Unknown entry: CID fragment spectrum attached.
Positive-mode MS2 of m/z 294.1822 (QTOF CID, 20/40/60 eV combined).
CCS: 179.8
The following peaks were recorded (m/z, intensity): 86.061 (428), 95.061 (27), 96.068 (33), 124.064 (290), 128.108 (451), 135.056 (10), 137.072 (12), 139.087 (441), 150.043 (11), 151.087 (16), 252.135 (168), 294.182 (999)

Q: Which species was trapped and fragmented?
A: [M+H]+
Q: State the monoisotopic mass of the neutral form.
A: 293.1739
Q: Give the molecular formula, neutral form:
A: C15H23N3O3
Q: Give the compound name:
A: N-(2-methoxy-5-methylpyridin-3-yl)-4-(propan-2-yl)morpholine-2-carboxamide
Q: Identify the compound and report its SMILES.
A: COc1ncc(C)cc1NC(=O)C1CN(C(C)C)CCO1
